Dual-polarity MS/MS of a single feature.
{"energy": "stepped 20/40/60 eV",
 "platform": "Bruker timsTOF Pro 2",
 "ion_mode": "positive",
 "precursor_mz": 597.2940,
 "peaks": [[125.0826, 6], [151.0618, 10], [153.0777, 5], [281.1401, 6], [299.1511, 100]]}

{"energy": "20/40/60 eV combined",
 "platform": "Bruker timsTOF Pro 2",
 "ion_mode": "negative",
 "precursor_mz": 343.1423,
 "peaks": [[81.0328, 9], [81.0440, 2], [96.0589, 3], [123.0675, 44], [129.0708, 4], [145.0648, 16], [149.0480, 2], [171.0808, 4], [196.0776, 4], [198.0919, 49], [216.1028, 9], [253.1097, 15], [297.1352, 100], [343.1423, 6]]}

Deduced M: 298.1434 from 597.2940 as [2M+H]+; 298.1441 from 343.1423 as [M+HCOO]-.
Determine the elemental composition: C16H18N4O2
Determine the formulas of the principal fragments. from the [M+HCOO]- precursor, 297.1352 C16H17N4O2-, 253.1097 C14H13N4O-, 198.0919 C13H12NO-, 145.0648 C10H9O-, 123.0675 C5H7N4-
What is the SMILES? c1cccc2c1CC(O)(C(=O)N1CCn3cnnc3C1)CC2
